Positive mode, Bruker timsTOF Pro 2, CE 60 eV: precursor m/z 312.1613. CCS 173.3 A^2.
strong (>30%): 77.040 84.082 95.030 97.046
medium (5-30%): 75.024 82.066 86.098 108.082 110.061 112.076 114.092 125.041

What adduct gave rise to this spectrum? [M+H]+. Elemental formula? C16H22FNO4. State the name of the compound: 2-(2-fluorophenoxy)-1-[6-(methoxymethyl)-2,2-dimethylmorpholin-4-yl]ethan-1-one. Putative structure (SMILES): COCC1CN(C(=O)COc2ccccc2F)CC(C)(C)O1.
